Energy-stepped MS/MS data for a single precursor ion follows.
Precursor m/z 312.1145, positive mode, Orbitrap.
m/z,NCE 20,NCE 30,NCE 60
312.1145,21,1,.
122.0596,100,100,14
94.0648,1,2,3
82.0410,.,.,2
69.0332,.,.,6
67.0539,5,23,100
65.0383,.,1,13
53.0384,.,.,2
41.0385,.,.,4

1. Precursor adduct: [M+H]+
2. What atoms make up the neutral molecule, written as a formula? C17H14FN3O2
3. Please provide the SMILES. O=c1ccc(-c2ccccc2F)nn1Cc1ncc(C2CC2)o1
4. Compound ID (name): 2-[(5-cyclopropyl-1,3-oxazol-2-yl)methyl]-6-(2-fluorophenyl)-2,3-dihydropyridazin-3-one
